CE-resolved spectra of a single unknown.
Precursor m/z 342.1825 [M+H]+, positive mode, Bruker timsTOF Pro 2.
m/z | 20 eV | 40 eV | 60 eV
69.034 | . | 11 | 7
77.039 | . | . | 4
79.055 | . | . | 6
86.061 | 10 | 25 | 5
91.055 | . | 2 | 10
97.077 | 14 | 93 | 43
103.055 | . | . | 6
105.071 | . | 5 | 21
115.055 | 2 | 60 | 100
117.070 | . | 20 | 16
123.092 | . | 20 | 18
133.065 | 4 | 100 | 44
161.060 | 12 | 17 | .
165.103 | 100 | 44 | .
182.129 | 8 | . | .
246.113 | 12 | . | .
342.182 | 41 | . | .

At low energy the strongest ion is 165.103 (C9H13N2O+), but at high energy 115.055 (C9H7+) outgrows it.
Give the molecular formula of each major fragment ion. 246.113 C14H16NO3+; 165.103 C9H13N2O+; 161.060 C10H9O2+; 133.065 C9H9O+; 123.092 C7H11N2+; 117.070 C9H9+; 115.055 C9H7+; 105.071 C8H9+. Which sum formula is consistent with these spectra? C19H23N3O3. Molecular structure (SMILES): c12ccccc1C(NC(=O)CC(C)n1nc(C)cc1C)CC2C(=O)O. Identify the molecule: 3-[3-(3,5-dimethyl-1H-pyrazol-1-yl)butanamido]-2,3-dihydro-1H-indene-1-carboxylic acid.
